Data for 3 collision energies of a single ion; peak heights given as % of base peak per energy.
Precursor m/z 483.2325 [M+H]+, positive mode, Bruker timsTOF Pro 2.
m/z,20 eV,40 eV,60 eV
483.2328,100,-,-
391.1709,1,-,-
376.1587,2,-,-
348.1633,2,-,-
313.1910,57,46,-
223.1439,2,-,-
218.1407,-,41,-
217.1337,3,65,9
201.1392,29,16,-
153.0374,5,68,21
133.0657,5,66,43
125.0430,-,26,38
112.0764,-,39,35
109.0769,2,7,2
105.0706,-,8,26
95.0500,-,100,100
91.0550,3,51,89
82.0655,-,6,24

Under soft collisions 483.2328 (C27H35N2O4S+) leads; under hard collisions 95.0500 (C6H7O+) leads.
{"fragments": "313.1910 C19H25N2O2+; 217.1337 C13H17N2O+; 201.1392 C13H17N2+; 153.0374 C8H9OS+; 133.0657 C9H9O+; 125.0430 C7H9S+; 112.0764 C6H10NO+; 105.0706 C8H9+", "formula": "C27H34N2O4S", "smiles": "Cc1ccc(C)c(S(=O)(=O)C2(C(=O)N3CCC(C(=O)NCc4ccccc4)CC3)CCCC2)c1"}
